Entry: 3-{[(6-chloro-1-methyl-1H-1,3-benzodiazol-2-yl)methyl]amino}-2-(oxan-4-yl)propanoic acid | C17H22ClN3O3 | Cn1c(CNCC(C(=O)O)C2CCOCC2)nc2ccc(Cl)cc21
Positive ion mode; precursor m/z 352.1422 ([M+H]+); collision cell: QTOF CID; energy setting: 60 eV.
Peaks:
99.0002 / 77; 111.0002 / 62; 116.0501 / 42 "C8H6N+"; 117.0577 / 83 "C8H7N+"; 126.0109 / 133; 131.0609 / 44 "C8H7N2+"; 132.0682 / 54 "C8H8N2+"; 137.0031 / 56; 138.0103 / 42; 143.0608 / 71 "C9H7N2+"; 144.0683 / 132 "C9H8N2+"; 153.0226 / 35 "C7H6ClN2+"; 162.0108 / 47 "C9H5ClN+"; 163.0064 / 63 "C8H4ClN2+"; 167.0377 / 238 "C8H8ClN2+"; 179.0374 / 999 "C9H8ClN2+"
